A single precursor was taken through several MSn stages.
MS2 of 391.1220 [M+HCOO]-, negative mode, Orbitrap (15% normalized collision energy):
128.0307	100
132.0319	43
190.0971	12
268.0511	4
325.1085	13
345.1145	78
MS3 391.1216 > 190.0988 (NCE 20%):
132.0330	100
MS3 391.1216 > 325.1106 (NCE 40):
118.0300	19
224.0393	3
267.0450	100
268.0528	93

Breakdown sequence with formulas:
C18H17F2N4O4- -(C8H5F2NO3)-> C10H12N3O-
C18H17F2N4O4- -(CH3FO2)-> C17H14FN4O2-
State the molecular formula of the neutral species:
C17H16F2N4O2
What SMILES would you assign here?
CN(C)Cc1noc2ccc(NC(=O)Nc3c(F)cccc3F)cc12
